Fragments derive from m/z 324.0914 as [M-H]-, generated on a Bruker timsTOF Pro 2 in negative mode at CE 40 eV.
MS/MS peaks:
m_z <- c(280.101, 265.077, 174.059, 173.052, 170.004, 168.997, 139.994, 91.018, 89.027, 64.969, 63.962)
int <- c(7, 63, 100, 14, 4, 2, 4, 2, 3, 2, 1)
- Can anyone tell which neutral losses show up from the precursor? CO2 (carbon dioxide) to 280.101
- Elemental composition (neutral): C15H19NO5S
- Proposed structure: COc1cc(C(=O)O)ccc1S(=O)(=O)NC1CCCC2CC21
